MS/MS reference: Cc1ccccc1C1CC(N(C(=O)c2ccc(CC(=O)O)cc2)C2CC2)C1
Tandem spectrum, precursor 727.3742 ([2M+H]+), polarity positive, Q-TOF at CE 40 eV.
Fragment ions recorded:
145.102,120 [C11H13+]  163.040,666 [C9H7O3+]  202.160,349 [C14H20N+]  220.098,43 [C12H14NO3+]  364.192,999 [C23H26NO3+]
